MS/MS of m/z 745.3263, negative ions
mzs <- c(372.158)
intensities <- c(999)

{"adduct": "[2M-H]-", "formula": "C20H19N7O", "precursor_ion": "C40H37N14O2-", "fragments": "372.158 C20H18N7O-", "instrument": "Bruker timsTOF Pro 2", "collision_energy": "20 eV", "ccs": "269.1"}
